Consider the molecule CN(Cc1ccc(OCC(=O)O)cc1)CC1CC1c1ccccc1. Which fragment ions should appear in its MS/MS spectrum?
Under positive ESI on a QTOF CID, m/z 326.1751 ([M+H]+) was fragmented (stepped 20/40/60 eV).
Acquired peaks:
165.0556  100 <C9H9O3+>
107.0498  69 <C7H7O+>
131.0861  19 <C10H11+>
91.0550  11 <C7H7+>
77.0396  4 <C6H5+>
326.1757  4 <C20H24NO3+>
116.0627  3 <C9H8+>
162.1288  2 <C11H16N+>
